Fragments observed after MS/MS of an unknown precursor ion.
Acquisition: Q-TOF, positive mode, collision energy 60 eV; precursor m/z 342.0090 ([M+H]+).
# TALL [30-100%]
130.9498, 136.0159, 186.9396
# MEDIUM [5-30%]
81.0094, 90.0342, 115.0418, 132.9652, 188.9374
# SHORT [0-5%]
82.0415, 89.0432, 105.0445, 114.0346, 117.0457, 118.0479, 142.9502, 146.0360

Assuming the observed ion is [M+H]+, M is 342.0090 - 1.0073 = 341.0017 Da.
Allowing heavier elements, C12H12BrN3O4 fits at +1.8 ppm (RDBE 8).
Major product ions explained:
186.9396 C6H4BrO2+, loss of C6H9N3O2
142.9502 C5H4Br+, loss of C7H9N3O4
136.0159 C5H2N3O2+, loss of C7H11BrO2
132.9652 C4H6Br+, loss of C8H7N3O4
130.9498 C4H4Br+, loss of C8H9N3O4
81.0094 C3HN2O+, loss of C9H12BrNO3
Substructures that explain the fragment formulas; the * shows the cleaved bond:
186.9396 *C(=O)c1oc(Br)cc1C
136.0159 *C(=O)Nc1cc(C(*)=O)n[nH]1
Annotation: O(CC)C(=O)c1cc(NC(=O)c2oc(Br)cc2C)[nH]n1, C12H12BrN3O4
